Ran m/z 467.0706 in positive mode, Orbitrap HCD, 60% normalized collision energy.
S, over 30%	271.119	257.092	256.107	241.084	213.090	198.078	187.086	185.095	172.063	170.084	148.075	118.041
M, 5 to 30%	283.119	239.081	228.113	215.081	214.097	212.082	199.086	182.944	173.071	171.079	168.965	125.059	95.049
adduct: [M+H]+
neutral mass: 466.0641
formula: C22H19BrN4O3
groups: ketone, methoxy, benzene ring, pyrazole, aryl bromide
smiles: COc1cccc(-n2nc3c(=O)n(CC(=O)c4ccc(Br)cc4)nc(C)c3c2C)c1
